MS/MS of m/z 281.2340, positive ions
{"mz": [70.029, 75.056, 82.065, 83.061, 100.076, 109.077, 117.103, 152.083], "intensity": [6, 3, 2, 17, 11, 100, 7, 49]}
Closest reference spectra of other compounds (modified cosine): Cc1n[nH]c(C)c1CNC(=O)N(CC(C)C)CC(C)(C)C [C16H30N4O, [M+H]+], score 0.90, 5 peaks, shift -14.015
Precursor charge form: [M+H]+
Determine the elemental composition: C15H28N4O
MS2 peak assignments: 152.083 C7H10N3O+; 117.103 C5H13N2O+; 109.077 C6H9N2+; 100.076 C5H10NO+; 83.061 C4H7N2+
Structure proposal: Cc1nn(C(C)(C)C)cc1C(C)NC(=O)N(C)C(C)C
Identity: 1-[1-(1-tert-butyl-3-methyl-1H-pyrazol-4-yl)ethyl]-3-methyl-3-(propan-2-yl)urea
MS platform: Bruker timsTOF Pro 2
Energy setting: 40 eV
Collision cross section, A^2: 173.6
